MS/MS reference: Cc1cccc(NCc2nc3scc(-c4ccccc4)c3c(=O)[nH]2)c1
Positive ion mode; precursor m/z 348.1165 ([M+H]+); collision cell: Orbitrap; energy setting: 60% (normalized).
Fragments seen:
Peak m/z: 316.0665; 241.0430; 229.0429; 214.0319; 202.0318; 187.0209; 186.0368; 186.0133; 146.0596; 120.0803; 107.0725
Height: 3; 5; 5; 100; 8; 2; 8; 4; 3; 15; 8
annotation: C19H12N2OS+; C13H9N2OS+; C12H9N2OS+; -; -; -; -; -; -; C8H10N+; C7H9N+
